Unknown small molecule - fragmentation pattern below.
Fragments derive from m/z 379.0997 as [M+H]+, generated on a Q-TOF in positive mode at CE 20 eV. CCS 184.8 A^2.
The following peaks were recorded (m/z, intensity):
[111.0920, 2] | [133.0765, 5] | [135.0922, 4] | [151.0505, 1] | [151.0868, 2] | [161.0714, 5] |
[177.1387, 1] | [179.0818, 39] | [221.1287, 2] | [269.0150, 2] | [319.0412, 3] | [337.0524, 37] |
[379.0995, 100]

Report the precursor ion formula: C17H20ClN4O2S+. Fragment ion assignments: 337.0524 C14H14ClN4O2S+; 319.0412 C14H12ClN4OS+; 135.0922 C8H11N2+; 133.0765 C8H9N2+. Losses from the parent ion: C3H6 (propene) to 337.0524. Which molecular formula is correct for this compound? C17H19ClN4O2S. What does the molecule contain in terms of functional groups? thiophene, pyrazole, aryl chloride. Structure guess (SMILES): CC(C)n1nccc1C1OCCCC1c1nc(-c2ccsc2Cl)no1.
